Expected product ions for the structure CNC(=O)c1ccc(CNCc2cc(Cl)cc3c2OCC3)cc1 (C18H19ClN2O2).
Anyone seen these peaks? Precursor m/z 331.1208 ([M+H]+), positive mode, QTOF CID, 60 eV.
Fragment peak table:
s (>30%): 77.0389, 103.0548, 139.0317
m (5-30%): 102.0474, 120.0812, 131.0495, 132.0579, 167.0264
